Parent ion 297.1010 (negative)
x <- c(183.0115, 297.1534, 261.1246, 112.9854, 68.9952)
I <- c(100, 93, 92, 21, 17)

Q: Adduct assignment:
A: [M+Cl]-
Q: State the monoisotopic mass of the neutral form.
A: 262.1317
Q: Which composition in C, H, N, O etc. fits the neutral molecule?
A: C14H18N2O3
Q: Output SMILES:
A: O=C(NOCc1cccnc1)C12CCCC1OCC2
Q: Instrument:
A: Orbitrap ID-X
Q: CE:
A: merged NCE 15/20/60
